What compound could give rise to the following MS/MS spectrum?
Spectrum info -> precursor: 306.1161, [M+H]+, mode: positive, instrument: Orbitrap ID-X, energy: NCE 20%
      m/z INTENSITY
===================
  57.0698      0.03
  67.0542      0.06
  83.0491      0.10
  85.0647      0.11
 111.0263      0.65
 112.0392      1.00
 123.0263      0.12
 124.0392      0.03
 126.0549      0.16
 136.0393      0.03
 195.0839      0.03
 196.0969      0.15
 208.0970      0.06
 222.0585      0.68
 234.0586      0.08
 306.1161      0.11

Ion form [M+H]+; neutral M computed as 306.1161 - 1.0073 = 305.1088.
Candidate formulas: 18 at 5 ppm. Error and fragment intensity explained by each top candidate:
C16H19NO3S +0.8 ppm, 100%
C9H19N7OS2 -1.4 ppm, 57%
C13H20FNO4S -2.9 ppm, 77%
C10H20N5O2PS +4.2 ppm, 94%
Top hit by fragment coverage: C16H19NO3S [+0.8 ppm, RDBE 8]
Assign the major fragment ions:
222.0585 C11H12NO2S+, loss of C5H8O
196.0969 C10H14NO3+, loss of C6H6S
126.0549 C6H8NO2+, loss of C10H12OS
112.0392 C5H6NO2+, loss of C11H14OS
111.0263 C6H7S+, loss of C10H13NO3
We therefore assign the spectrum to s1cccc1CCN(C(=O)c1ccco1)C1CCOCC1, a compound of formula C16H19NO3S.
